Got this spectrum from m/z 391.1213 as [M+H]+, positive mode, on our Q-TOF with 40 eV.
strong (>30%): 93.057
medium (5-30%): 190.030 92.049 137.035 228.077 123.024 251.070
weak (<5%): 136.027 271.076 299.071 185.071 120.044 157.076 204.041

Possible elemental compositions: C10H20F2N6O6S (+1.8 ppm), C21H15FN4O3 (+3.1 ppm), C21H15F5N2 (-3.9 ppm), C15H26ClF3N2S2 (-9.7 ppm); 159 CHNOPSFCl formulas within 10 ppm
Which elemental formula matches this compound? C21H15FN4O3
Major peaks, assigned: 190.030 C10H5FNO2+; 137.035 C6H5N2O2+; 92.049 C6H6N+
Identify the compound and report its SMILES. O=C(Nc1ncccc1OCc1ccncc1)c1cc(-c2ccccc2F)on1
